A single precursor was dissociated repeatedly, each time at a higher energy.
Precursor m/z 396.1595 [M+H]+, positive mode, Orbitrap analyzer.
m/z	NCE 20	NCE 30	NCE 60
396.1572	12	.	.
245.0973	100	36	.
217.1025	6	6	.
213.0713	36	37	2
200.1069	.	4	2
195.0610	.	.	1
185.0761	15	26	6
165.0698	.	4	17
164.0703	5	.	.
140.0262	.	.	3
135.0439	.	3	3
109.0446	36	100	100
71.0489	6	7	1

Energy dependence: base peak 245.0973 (C15H14FO2+) at low CE -> 109.0446 (C7H6F+) at high CE.
1. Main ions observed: 245.0973 C15H14FO2+; 213.0713 C14H10FO+; 185.0761 C13H10F+; 165.0698 C13H9+; 109.0446 C7H6F+
2. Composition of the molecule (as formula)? C23H22FNO4
3. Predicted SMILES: Fc1ccccc1COc1c(CNCc2ccc(C(=O)O)cc2)cccc1OC
